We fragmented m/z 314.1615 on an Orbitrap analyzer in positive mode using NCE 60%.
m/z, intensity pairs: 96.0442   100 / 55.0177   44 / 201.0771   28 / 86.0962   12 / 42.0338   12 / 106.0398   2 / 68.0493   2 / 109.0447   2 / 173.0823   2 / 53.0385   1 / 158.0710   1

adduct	[M+H]+
neutral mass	313.1539
precursor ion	C16H20N5O2+
fragments	201.0771 C10H9N4O+, 96.0442 C5H6NO+, 55.0177 C3H3O+
formula	C16H19N5O2
rdbe	10
groups	amide, pyrrolidine, pyrimidine
smiles	Cc1nc(-c2ncccn2)[nH]c(=O)c1CC(=O)N1CCC(C)C1
